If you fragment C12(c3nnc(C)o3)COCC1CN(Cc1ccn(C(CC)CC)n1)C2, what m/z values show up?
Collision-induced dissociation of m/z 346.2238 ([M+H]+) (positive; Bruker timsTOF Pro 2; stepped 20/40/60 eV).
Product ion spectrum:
low (below 5%)	83.0608 95.0611
mid (5-30%)	109.0768
high (above 30% of base peak)	81.0452 151.1240 346.2244
Ion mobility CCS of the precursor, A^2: 181.8
